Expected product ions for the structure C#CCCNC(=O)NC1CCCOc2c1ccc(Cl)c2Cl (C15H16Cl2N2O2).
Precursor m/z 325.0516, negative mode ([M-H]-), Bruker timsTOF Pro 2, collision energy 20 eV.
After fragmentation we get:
ion 160.9571: 10
ion 187.9667: 13
ion 230.0095: 17
ion 230.0162: 48
ion 273.0212: 100
CCS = 175.8
